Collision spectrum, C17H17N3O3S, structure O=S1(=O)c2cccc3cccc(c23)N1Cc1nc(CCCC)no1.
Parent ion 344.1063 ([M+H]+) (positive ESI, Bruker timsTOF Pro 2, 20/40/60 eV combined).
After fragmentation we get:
weak (0-5%)	77.039 [C6H5+] / 100.076 / 126.047 [C10H6+] / 140.095 [C7H12N2O+] / 170.060
medium (5-30%)	99.092 [C5H11N2+] / 111.093 [C6H11N2+] / 125.072 [C6H9N2O+] / 172.022 [C10H6NS+] / 173.030 [C10H7NS+] / 220.025 / 344.107 [C17H18N3O3S+]
strong (30-100%)	127.055 [C10H7+] / 154.066 [C11H8N+] / 218.028 [C11H8NO2S+]
Ion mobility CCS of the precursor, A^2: 175.9
